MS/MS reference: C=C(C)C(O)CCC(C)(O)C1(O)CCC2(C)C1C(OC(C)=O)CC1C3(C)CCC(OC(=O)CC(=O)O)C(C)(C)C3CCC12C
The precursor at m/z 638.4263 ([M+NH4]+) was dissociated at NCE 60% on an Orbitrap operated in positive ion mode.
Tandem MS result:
95.0853|1.00 = C7H11+
107.0853|0.93 = C8H11+
121.1010|0.86 = C9H13+
81.0696|0.75 = C6H9+
119.0853|0.71 = C9H11+
93.0697|0.61 = C7H9+
109.1010|0.61 = C8H13+
133.1011|0.57 = C10H13+
147.1167|0.49 = C11H15+
145.1011|0.43 = C11H13+
159.1167|0.41 = C12H15+
105.0696|0.41 = C8H9+
135.1167|0.35 = C10H15+
173.1325|0.33 = C13H17+
67.0540|0.29 = C5H7+
79.0540|0.25 = C6H7+
161.1323|0.25 = C12H17+
187.1484|0.24 = C14H19+
189.1635|0.23 = C14H21+
157.1010|0.23 = C12H13+
